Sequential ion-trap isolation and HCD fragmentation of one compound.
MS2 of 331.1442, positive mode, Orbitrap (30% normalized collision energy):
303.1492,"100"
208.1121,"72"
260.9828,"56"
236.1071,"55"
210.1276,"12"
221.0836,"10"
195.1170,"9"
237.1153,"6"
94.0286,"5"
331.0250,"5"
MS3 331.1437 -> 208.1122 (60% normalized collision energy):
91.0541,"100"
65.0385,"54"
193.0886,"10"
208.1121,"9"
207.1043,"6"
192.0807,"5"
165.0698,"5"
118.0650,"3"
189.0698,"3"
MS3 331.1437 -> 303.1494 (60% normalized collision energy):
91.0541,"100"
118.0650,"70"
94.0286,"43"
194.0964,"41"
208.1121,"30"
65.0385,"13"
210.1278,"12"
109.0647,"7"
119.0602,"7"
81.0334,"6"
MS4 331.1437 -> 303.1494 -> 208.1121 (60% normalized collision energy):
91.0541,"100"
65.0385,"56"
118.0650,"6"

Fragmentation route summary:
C21H19N2O2+ -(C6H5NO2)-> C15H14N+
C21H19N2O2+ -(CO)-> C20H19N2O+ -(C5H5NO)-> C15H14N+
Question: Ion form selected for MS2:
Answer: [M+H-H2O]+
Question: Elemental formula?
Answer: C21H20N2O3
Question: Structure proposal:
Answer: Cc1ccc(C(O)(C(=O)NN=Cc2ccco2)c2ccc(C)cc2)cc1
Question: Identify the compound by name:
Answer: N'-(2-furylmethylene)-2-hydroxy-2,2-bis(4-methylphenyl)acetohydrazide
